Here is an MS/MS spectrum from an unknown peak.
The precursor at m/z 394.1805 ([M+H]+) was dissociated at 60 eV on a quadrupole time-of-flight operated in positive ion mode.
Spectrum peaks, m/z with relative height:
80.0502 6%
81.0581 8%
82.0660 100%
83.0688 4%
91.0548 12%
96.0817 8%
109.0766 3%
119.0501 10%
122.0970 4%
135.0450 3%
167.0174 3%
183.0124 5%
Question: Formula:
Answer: C19H27N3O4S
Question: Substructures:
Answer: amide; tertiary amine; sulfonamide; benzene ring; piperidine; pyrrolidine
Question: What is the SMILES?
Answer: CN(C)C(=O)CN1C2CCC1CC(NS(=O)(=O)c1cccc3c1OCC3)C2
